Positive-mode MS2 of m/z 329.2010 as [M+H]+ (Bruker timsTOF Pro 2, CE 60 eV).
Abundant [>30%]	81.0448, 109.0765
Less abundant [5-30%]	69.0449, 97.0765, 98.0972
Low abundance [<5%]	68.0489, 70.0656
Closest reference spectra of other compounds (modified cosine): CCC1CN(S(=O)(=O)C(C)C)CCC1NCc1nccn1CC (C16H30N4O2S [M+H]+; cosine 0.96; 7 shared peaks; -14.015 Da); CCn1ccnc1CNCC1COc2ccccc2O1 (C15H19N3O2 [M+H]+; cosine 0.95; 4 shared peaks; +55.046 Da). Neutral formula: C15H28N4O2S. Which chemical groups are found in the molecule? secondary amine, sulfonamide, piperidine, imidazole. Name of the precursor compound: N-[(1-ethyl-1H-imidazol-2-yl)methyl]-3-methyl-1-(propane-2-sulfonyl)piperidin-4-amine. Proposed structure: CCn1ccnc1CNC1CCN(S(=O)(=O)C(C)C)CC1C.
